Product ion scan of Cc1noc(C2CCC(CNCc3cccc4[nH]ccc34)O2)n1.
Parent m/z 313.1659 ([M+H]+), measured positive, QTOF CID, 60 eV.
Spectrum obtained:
(130.066, 100) "C9H8N+"
(103.055, 17)
(77.039, 11) "C6H5+"
(128.050, 4) "C9H6N+"
